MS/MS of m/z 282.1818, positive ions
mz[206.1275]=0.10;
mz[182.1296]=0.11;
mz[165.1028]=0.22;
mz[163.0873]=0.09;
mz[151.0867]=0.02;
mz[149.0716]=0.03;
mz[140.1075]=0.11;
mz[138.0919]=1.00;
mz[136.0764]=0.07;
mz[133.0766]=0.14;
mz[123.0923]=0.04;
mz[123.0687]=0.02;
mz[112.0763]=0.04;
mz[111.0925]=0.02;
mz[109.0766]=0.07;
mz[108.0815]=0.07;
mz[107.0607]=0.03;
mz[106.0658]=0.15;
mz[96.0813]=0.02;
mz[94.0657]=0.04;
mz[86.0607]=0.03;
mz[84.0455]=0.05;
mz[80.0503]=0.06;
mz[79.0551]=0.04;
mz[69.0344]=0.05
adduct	[M+H]+
candidate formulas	C11H24FN3O4 (-2.0 ppm), C14H23N3O3 (+2.1 ppm), C11H27N3O3S (-9.9 ppm); 11 CHNOPSFCl formulas within 10 ppm
formula	C14H23N3O3
smiles	COC(CN1CCC(c2noc(C3CC3)n2)CC1)OC
instrument	Bruker timsTOF Pro 2
collision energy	40 eV
ccs	168.0
